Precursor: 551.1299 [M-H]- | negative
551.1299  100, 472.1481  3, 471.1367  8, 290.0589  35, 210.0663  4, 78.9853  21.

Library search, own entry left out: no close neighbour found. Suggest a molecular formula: C26H22F2N6O4S. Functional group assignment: ketone, aniline nitrogen, sulfonamide, benzene ring, pyridine, indole, pyrazole. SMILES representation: Cc1cc2cc(C(=O)c3cnn(-c4cnc(Oc5c(F)cccc5F)cc4C)c3N)[nH]c2cc1NS(C)(=O)=O. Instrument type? Orbitrap ID-X. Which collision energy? 20% (normalized).
